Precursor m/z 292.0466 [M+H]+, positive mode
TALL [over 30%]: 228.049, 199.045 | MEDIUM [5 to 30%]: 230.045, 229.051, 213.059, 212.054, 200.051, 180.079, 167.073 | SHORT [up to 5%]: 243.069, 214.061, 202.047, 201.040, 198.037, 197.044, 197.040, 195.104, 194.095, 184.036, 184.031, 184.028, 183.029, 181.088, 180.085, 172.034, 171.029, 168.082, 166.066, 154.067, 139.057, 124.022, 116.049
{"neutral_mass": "291.0388", "candidate_formulas": "C8H10ClF4N3O2 (-1.5 ppm), C14H13NO2S2 (+1.9 ppm), C6H9F4N5O2S (-6.8 ppm); 50 CHNOPSFCl formulas within 10 ppm", "formula": "C14H13NO2S2", "precursor_ion": "C14H14NO2S2+", "fragments": "116.049 C8H6N+", "smiles": "C#Cc1cccc(NS(=O)(=O)c2ccc(CC)s2)c1", "instrument": "Bruker timsTOF Pro 2", "collision_energy": "40 eV", "ccs": "170.0"}
